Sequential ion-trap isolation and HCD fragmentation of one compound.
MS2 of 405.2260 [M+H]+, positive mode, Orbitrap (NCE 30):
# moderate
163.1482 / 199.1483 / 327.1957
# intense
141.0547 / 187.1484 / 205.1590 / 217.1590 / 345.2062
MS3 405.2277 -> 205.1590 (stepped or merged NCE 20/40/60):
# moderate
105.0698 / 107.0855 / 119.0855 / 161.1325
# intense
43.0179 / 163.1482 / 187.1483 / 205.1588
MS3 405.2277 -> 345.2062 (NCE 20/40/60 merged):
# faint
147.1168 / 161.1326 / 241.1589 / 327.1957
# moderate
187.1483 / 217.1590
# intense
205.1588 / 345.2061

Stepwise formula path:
C23H33O6+ -(C9H12O5)-> C14H21O+
C23H33O6+ -(C2H4O2)-> C21H29O4+
1. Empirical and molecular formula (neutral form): C23H32O6
2. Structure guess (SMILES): CC(=O)OC1CC(=O)C2(C)C3CC4=C(OC(C)CC4=O)OC3(C)CCC2C1(C)C
